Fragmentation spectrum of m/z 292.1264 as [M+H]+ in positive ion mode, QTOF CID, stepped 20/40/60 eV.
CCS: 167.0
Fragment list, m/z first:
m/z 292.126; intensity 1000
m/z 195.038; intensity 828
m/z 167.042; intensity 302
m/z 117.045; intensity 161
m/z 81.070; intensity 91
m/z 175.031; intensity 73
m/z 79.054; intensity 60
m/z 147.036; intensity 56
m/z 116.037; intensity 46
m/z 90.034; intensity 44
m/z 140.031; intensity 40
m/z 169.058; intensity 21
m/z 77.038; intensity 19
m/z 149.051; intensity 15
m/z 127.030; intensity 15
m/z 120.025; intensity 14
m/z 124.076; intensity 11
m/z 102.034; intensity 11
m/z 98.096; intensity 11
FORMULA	C15H15F2N3O
NAME	5-[(1R,5S)-3-azabicyclo[3.2.0]heptane-3-carbonyl]-2-(difluoromethyl)-1H-1,3-benzodiazole
SMILES	O=C(c1ccc2[nH]c(C(F)F)nc2c1)N1CC2CCC2C1
